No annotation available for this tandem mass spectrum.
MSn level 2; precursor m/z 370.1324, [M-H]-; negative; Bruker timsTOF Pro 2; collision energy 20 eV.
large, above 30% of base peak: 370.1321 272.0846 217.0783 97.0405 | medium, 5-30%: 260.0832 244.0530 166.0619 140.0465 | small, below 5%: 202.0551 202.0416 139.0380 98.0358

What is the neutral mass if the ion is [M-H]-? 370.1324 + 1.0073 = 371.1397 Da.
Elemental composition C18H18FN5O3 (+0.8 ppm, RDBE 12), picked from 77 formulas within 10 ppm.
Consistent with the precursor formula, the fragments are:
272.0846 C14H11FN3O2-, loss of C4H6N2O
217.0783 C12H10FN2O-, loss of C6H7N3O2
166.0619 C7H8N3O2-, loss of C11H9FN2O
140.0465 C5H6N3O2-, loss of C13H11FN2O
97.0405 C4H5N2O-, loss of C14H12FN3O2
The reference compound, Cc1cc(NC(=O)N2CCCC(c3nc(-c4ccc(F)cc4)no3)C2)no1, has the formula C18H18FN5O3.
